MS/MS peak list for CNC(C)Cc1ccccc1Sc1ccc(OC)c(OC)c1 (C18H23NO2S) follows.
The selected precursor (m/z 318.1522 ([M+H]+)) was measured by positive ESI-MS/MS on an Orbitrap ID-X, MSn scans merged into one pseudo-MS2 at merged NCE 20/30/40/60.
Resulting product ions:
149.042[100]; 287.110[96]; 134.018[34]; 105.070[29]; 138.067[25]; 184.034[21]; 116.062[17]; 95.049[16]; 123.044[16]; 115.054[12]; 227.052[12]; 169.032[11]; 318.152[8]; 79.054[7]; 90.046[7]; 89.038[6]; 65.038[6]; 103.054[5]; 152.062[4]; 285.094[4]
